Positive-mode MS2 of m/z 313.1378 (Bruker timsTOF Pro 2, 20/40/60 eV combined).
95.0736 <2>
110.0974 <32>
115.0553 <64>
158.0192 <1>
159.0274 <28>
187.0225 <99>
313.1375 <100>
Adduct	[M+H]+
Formula	C18H20N2OS
Precursor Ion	C18H21N2OS+
Fragments	187.0225 C11H7OS+; 159.0274 C10H7S+; 110.0974 C7H12N+
Smiles	C1CC(NC(=O)c2cscc2-c2ccccc2)CN1C1CC1
Name	N-(1-cyclopropylpyrrolidin-3-yl)-4-phenylthiophene-3-carboxamide
